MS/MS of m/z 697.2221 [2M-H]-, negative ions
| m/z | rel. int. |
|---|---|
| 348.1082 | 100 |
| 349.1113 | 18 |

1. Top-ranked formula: C16H14F3N5O
2. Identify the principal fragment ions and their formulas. 348.1082 C16H13F3N5O-
3. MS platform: Bruker timsTOF Pro 2
4. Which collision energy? 20 eV
5. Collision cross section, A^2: 248.8
